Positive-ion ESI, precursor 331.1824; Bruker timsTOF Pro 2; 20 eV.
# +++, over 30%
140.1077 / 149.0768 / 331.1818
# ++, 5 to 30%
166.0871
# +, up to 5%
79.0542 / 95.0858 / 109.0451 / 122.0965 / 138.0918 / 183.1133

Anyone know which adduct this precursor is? [M+H]+
Which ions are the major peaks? 166.0871 C9H12NO2+, 149.0768 C10H10F+, 140.1077 C8H14NO+
Any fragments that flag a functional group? 109.0451 = fluorobenzyl
Determine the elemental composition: C19H23FN2O2
Notes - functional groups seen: urea; benzene ring; pyrrolidine; aryl fluoride
Please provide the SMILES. O=C(NC(c1ccc(F)cc1)C1CC1)N1CC2C3CCC(O3)C2C1
